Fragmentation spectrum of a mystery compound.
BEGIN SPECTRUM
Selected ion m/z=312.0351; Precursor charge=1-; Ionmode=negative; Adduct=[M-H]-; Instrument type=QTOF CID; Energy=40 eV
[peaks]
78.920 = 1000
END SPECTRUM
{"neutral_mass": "313.0426", "precursor_ion": "C12H15BrN3O2-", "formula": "C12H16BrN3O2", "smiles": "CC1CN(C(=O)c2c[nH]c(=O)c(Br)c2)CC(C)N1"}
